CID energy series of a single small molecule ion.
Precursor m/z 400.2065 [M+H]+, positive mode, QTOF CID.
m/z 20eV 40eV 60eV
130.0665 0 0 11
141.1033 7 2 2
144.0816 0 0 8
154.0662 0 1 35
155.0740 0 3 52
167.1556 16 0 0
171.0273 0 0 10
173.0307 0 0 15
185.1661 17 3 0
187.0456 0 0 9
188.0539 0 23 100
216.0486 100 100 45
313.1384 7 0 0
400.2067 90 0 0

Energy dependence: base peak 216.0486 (C12H10NOS+) at low CE -> 188.0539 (C11H10NS+) at high CE.
What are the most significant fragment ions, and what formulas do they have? 216.0486 C12H10NOS+; 188.0539 C11H10NS+; 185.1661 C10H21N2O+; 173.0307 C10H7NS+; 171.0273 C11H7S+; 167.1556 C10H19N2+
From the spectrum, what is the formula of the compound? C22H29N3O2S
Structure, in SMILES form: CC(C)C(=O)NCC1CCCN(C(=O)c2c(-n3cccc3)sc3c2CCC3)C1
